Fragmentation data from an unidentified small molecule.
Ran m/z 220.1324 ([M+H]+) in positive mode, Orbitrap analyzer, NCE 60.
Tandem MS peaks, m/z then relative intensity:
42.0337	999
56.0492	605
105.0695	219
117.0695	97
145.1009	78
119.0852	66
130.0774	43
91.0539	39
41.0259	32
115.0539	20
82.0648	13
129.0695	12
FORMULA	C13H17NO2
NAME	4-(4-methylphenyl)piperidine-4-carboxylic acid
SMILES	C1CNCCC1(C(=O)O)c1ccc(C)cc1
